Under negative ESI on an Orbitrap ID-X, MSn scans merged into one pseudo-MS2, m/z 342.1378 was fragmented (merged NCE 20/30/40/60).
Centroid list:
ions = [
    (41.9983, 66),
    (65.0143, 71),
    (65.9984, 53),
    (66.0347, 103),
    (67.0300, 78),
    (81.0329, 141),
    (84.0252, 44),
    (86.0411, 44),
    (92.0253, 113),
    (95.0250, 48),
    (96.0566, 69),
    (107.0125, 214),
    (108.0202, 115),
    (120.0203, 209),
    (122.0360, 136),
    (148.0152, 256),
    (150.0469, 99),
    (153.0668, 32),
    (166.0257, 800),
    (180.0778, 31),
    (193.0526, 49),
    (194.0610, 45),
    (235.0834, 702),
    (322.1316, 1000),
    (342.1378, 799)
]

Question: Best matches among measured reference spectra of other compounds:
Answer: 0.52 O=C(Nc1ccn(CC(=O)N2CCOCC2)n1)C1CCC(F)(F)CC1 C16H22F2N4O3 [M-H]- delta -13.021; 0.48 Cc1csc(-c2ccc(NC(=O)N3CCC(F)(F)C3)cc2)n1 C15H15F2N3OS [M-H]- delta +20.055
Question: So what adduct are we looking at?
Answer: [M-H]-
Question: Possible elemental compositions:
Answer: C16H25NO5S (-0.8 ppm), C14H19F2N5O3 (-1.5 ppm), C11H20F3N5O4 (-4.8 ppm); 23 CHNOPSFCl formulas within 5 ppm
Question: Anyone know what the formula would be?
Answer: C14H19F2N5O3
Question: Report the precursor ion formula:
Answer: C14H18F2N5O3-
Question: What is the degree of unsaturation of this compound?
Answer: 7
Question: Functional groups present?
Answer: amide; urea; morpholine; pyrrolidine; pyrazole
Question: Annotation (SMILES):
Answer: O=C(Cn1cc(NC(=O)N2CCC(F)(F)C2)cn1)N1CCOCC1
